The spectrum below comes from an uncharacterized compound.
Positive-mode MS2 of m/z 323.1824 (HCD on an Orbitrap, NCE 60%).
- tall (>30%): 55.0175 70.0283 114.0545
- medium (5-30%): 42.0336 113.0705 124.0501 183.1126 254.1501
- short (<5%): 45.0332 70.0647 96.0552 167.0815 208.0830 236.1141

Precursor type [M+H]+; M(neutral) = 323.1824 - 1.0073 = 322.1751 Da.
At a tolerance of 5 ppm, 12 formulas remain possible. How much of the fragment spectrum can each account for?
C14H22N6O3 -0.7 ppm, 100%
C14H30N2O2S2 +0.8 ppm, 87%
C13H26N2O7 +3.5 ppm, 86%
C11H23FN6O4 -4.2 ppm, 94%
Record: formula C14H22N6O3; mass accuracy -0.7 ppm; RDBE 7; chosen by fragment support.
Consistent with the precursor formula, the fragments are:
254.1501 C12H20N3O3+, loss of C2H3N3
183.1126 C9H15N2O2+, loss of C5H8N4O
124.0501 C5H6N3O+, loss of C9H17N3O2
114.0545 C5H8NO2+, loss of C9H15N5O
113.0705 C5H9N2O+, loss of C9H14N4O2
96.0552 C4H6N3+, loss of C10H17N3O3
70.0283 C3H4NO+, loss of C11H19N5O2
55.0175 C3H3O+, loss of C11H20N6O2
42.0336 C2H4N+, loss of C12H19N5O3
Annotated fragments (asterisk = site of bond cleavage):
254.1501 *CCC(=O)N1CCN(C(=O)N2CCOCC2)CC1
183.1126 *CCN(CC*)C(=O)N1CCOCC1
124.0501 *C(=O)CCn1cncn1
114.0545 *C(=O)N1CCOCC1
With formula C14H22N6O3, the structure that explains the spectrum is O=C(CCn1cncn1)N1CCN(C(=O)N2CCOCC2)CC1.
